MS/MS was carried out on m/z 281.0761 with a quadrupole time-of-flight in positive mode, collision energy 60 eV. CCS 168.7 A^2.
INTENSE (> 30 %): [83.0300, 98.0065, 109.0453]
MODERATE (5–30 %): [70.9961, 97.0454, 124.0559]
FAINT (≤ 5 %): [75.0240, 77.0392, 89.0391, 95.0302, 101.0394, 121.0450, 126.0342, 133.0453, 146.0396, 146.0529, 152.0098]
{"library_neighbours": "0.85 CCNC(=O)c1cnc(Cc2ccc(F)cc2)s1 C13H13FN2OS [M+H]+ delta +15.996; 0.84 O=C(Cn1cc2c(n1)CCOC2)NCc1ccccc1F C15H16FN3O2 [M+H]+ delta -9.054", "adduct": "[M+H]+", "formula": "C13H13FN2O2S", "fragments": "124.0559 C7H7FN+; 109.0453 C7H6F+; 97.0454 C6H6F+", "smiles": "COCc1ncc(C(=O)NCc2ccc(F)cc2)s1"}
